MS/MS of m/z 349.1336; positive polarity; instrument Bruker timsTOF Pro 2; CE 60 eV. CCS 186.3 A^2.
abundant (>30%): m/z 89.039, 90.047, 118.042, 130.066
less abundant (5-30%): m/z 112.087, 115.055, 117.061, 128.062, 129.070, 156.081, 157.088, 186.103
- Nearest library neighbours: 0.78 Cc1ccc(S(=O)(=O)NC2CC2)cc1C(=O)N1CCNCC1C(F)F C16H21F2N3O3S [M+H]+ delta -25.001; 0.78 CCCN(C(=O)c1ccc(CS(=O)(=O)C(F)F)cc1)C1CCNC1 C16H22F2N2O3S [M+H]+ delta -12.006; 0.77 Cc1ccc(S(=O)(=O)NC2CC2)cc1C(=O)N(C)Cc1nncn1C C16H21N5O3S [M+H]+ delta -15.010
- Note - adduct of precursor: [M+H]+
- Calc. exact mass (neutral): 348.1256
- Candidate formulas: C18H21ClF4 (-1.3 ppm), C16H20N4O3S (+2.0 ppm), C15H22ClF5O (-4.6 ppm); 88 CHNOPSFCl formulas within 10 ppm
- So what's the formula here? C16H20N4O3S
- Major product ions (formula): 186.103 C11H12N3+; 90.047 C7H6+; 89.039 C7H5+
- Give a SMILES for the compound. Cc1cc(NC(=O)c2cc(S(=O)(=O)NC3CC3)ccc2C)n(C)n1
